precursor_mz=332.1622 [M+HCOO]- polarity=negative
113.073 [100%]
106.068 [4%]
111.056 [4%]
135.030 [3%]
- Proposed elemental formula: C16H21N3O2
- What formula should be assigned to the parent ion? C17H22N3O4-
- Which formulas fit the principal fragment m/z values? 113.073 C5H9N2O-, 111.056 C5H7N2O-, 106.068 C7H8N-
- Can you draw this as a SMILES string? C=CCNC(=O)CNC(=O)NCc1ccc2c(c1)CCC2
- Which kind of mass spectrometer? Bruker timsTOF Pro 2
- Energy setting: 60 eV
- Collision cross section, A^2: 183.7
